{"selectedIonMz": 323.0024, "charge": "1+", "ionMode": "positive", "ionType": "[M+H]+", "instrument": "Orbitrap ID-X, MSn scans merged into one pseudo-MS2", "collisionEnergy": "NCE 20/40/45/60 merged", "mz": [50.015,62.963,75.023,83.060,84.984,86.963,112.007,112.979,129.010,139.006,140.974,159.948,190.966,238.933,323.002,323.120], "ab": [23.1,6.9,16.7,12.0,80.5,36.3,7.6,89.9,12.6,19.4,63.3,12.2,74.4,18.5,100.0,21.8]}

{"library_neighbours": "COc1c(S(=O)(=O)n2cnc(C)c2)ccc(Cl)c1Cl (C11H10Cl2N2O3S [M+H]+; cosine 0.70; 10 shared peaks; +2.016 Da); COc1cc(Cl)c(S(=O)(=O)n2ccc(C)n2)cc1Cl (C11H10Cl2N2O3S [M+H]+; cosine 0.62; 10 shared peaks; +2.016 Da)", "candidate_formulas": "C10H3F5N4OS (+1.1 ppm), C8H6ClF2N6O2P (+1.5 ppm), C11H12Cl2N2O3S (+1.7 ppm), C9H2F4N4O5 (-3.1 ppm); 50 CHNOPSFCl formulas within 5 ppm", "formula": "C11H12Cl2N2O3S", "fragments": "238.933 C7H5Cl2O3S+; 159.948 C6H2Cl2O+; 83.060 C4H7N2+; 50.015 C4H2+", "groups": "methoxy, sulfonamide, benzene ring, aryl chloride", "name": "2,3-dichloro-6-[(2-methyl-4,5-dihydro-1H-imidazol-1-yl)sulfonyl]phenyl methyl ether", "smiles": "COc1c(S(=O)(=O)N2CCN=C2C)ccc(Cl)c1Cl"}
